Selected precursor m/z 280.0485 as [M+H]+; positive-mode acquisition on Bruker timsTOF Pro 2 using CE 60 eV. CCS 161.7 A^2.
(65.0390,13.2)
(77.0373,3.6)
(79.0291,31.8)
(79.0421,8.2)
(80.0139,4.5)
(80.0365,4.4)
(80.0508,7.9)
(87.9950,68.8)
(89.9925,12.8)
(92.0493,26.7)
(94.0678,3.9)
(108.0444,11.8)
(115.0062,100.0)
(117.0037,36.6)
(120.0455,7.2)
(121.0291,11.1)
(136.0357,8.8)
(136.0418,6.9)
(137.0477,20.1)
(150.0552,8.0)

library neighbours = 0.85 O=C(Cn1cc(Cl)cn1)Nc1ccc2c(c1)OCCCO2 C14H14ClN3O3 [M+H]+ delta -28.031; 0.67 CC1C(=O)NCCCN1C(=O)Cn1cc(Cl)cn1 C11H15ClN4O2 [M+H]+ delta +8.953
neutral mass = 279.0411
formula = C12H10ClN3O3
fragments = 115.0062 C4H4ClN2+; 92.0493 C6H6N+; 79.0291 C4H3N2+
diagnostic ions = 77.0373 = phenyl
rdbe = 9
smiles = O=C(Cn1cc(Cl)cn1)Nc1ccc2c(c1)OCO2
